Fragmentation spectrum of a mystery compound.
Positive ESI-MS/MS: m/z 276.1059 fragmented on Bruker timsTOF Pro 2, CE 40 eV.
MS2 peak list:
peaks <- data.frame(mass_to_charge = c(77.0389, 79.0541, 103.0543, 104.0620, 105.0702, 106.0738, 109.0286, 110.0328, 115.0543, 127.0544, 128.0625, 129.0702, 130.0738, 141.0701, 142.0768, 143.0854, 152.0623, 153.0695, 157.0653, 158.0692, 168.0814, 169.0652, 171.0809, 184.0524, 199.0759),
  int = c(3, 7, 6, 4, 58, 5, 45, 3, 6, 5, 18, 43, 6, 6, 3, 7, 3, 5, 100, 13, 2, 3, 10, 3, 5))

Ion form [M+H]+; neutral M computed as 276.1059 - 1.0073 = 275.0986.
Tolerance 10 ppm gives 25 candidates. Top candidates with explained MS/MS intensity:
C6H19FN5O2PS +1.9 ppm, 80%
C15H17NO2S +2.3 ppm, 92%
C6H16F2N5O3P +10.0 ppm, 82%
Given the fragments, C15H17NO2S is the most plausible formula (+2.3 ppm; RDBE 8).
Major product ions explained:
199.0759 C13H11O2+, loss of C2H7NS
109.0286 C6H5O2+, loss of C9H13NS
105.0702 C8H9+, loss of C7H9NO2S
104.0620 C8H8+, loss of C7H10NO2S
103.0543 C8H7+, loss of C7H11NO2S
79.0541 C6H7+, loss of C9H11NO2S
77.0389 C6H5+, loss of C9H13NO2S; phenyl
Substructure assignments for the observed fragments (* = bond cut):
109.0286 *C(=O)c1ccoc1C
105.0702 *Cc1cccc(C*)c1
104.0620 *Cc1cccc(C*)c1
103.0543 *Cc1cccc(C*)c1
The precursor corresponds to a C15H17NO2S species with structure CSCc1cccc(CNC(=O)c2ccoc2C)c1.
